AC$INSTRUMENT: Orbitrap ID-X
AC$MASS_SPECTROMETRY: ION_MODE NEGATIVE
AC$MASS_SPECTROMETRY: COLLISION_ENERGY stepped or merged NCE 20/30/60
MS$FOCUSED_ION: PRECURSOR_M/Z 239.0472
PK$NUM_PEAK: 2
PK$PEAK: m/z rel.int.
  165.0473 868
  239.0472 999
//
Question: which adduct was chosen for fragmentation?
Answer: [M-H]-
Question: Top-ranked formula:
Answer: C12H13ClO3
Question: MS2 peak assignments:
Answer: 165.0473 C10H10Cl-
Question: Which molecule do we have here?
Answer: 3-[(3-chlorophenyl)methyl]oxolane-3-carboxylic acid
Question: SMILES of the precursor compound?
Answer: O=C(O)C1(Cc2cccc(Cl)c2)CCOC1
